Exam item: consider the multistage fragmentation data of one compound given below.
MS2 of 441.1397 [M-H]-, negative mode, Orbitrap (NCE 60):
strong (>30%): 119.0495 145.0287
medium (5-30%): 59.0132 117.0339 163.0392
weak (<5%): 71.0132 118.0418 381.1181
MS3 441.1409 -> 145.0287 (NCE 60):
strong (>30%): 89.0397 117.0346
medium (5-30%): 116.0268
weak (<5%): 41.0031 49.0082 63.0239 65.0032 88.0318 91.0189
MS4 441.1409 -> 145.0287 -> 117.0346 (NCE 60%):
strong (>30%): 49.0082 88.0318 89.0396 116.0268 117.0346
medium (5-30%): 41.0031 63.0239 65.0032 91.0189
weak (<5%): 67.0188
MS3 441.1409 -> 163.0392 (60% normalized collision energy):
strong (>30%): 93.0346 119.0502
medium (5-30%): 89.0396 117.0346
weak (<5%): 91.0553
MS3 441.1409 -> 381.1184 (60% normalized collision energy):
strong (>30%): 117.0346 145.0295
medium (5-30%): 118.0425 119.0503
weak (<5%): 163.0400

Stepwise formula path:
C20H25O11- -(C11H20O9)-> C9H5O2- -(CO)-> C8H5O-
C20H25O11- -(C11H18O8)-> C9H7O3-
C20H25O11- -(C2H4O2)-> C18H21O9-
formula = C20H26O11
np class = Shikimates and Phenylpropanoids / Phenylpropanoids (C6-C3)
smiles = CC(=O)OCC(COC1OC(CO)C(O)C(O)C1O)OC(=O)C=Cc1ccc(O)cc1
name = Regaloside I
